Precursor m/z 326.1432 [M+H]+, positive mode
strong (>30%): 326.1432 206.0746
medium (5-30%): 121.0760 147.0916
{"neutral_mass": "325.1361", "formula": "C17H19N5S", "fragments": "206.0746 C10H12N3S+; 147.0916 C9H11N2+; 121.0760 C7H9N2+", "name": "6-Ethyl-4-(4-(pyridin-2-yl)piperazin-1-yl)thieno[2,3-d]pyrimidine", "smiles": "CCc1cc2c(N3CCN(c4ccccn4)CC3)ncnc2s1", "instrument": "Orbitrap ID-X", "collision_energy": "NCE 20%"}
